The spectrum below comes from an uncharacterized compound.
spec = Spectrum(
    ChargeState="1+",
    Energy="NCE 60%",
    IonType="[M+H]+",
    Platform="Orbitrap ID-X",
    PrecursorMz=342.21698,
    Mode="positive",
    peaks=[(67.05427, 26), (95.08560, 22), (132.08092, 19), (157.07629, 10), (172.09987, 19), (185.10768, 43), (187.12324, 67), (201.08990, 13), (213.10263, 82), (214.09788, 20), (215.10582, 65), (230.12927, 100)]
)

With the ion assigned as [M+H]+, the free molecule has mass 342.21698 - 1.0073 = 341.2097.
14 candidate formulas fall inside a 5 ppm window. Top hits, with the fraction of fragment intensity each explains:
C10H25F2N9O2 -0.7 ppm, 74%
C15H28ClN7 +0.7 ppm, 69%
C20H27N3O2 -1.8 ppm, 100%
C11H29FN7O2P -2.2 ppm, 74%
Top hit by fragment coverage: C20H27N3O2 [-1.8 ppm, RDBE 9]
Major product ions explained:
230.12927 C13H16N3O+, loss of C7H12O
214.09788 C12H12N3O+, loss of C8H16O
213.10263 C13H13N2O+, loss of C7H15NO
187.12324 C12H15N2+, loss of C8H13NO2
185.10768 C12H13N2+, loss of C8H15NO2
172.09987 C11H12N2+, loss of C9H16NO2
157.07629 C10H9N2+, loss of C10H19NO2
95.08560 C7H11+, loss of C13H17N3O2
67.05427 C5H7+, loss of C15H21N3O2
Fragments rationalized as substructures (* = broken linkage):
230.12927 *NC(=O)c1ccc2nc(CC)c(CC)nc2c1
213.10263 *C(=O)c1ccc2nc(CC)c(CC)nc2c1
187.12324 *c1ccc2nc(CC)c(CC)nc2c1
185.10768 *c1ccc2nc(CC)c(CC)nc2c1
On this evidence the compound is 2,3-diethyl-N-[(1s,4s)-4-(hydroxymethyl)cyclohexyl]quinoxaline-6-carboxamide (C20H27N3O2), SMILES n1c(CC)c(CC)nc2cc(C(=O)NC3CCC(CO)CC3)ccc12.
Record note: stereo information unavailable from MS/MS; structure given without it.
